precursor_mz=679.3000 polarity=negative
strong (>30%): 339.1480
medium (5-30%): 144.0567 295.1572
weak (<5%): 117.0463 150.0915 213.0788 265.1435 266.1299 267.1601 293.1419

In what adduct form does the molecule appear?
[2M-H]-
Proposed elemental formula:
C18H20N4O3
Write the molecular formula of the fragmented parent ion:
C36H39N8O6-
Can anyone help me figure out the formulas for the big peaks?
339.1480 C18H19N4O3-, 295.1572 C17H19N4O-, 266.1299 C16H16N3O-, 213.0788 C11H9N4O-, 144.0567 C8H6N3-
Can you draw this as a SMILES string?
O=C(O)C1CC2CCCCC2N1C(=O)c1ccc(-n2cncn2)cc1
Which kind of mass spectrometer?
Bruker timsTOF Pro 2
Energy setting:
stepped 20/40/60 eV
CCS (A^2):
255.2
